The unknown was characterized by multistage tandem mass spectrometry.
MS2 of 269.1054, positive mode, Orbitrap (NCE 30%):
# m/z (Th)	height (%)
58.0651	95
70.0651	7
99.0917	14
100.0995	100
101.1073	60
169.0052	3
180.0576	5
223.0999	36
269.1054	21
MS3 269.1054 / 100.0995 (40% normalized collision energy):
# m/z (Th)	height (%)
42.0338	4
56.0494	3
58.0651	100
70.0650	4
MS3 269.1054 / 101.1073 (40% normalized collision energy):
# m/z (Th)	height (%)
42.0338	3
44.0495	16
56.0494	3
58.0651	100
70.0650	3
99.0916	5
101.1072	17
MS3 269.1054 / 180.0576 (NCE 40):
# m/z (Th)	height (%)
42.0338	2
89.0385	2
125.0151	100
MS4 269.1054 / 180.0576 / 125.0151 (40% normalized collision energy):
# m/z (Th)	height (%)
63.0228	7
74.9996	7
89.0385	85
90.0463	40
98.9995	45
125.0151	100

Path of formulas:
C13H18ClN2O2+, minus C8H6ClO2 gives C5H12N2+
C13H18ClN2O2+, minus C8H5ClO2 gives C5H13N2+
C13H18ClN2O2+, minus C3H7NO2 gives C10H11ClN+, minus C3H5N gives C7H6Cl+
- Adduct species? [M+H]+
- Based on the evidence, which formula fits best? C13H17ClN2O2
- Output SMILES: N1(C)CCN(C(C(=O)O)c2cccc(Cl)c2)CC1
